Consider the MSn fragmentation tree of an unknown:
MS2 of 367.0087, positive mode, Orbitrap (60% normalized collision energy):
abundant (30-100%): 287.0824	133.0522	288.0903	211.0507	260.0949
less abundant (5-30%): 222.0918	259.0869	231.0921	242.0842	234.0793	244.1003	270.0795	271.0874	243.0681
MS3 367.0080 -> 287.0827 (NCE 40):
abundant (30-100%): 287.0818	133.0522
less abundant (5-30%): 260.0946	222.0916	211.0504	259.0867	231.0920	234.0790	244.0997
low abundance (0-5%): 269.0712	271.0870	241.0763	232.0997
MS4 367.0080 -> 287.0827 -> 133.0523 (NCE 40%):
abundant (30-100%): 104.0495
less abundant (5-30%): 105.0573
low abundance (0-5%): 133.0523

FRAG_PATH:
C18H12BrN2O2+ -(BrH)-> C18H11N2O2+
By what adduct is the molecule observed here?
[M+H]+
Which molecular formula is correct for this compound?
C18H11BrN2O2
What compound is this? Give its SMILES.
N#Cc1c(-c2ccccc2)cc(-c2cc(Br)ccc2O)[nH]c1=O
Which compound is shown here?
TCS PIM-1 1
